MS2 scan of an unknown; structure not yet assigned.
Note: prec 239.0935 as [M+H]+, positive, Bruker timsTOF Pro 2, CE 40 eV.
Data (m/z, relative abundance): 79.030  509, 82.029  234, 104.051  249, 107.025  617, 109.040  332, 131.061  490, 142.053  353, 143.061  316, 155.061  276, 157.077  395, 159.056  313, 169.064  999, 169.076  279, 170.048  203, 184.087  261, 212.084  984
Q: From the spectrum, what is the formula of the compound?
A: C13H10N4O
Q: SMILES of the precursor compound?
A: CN(C(=O)c1cncnc1)c1ccccc1C#N
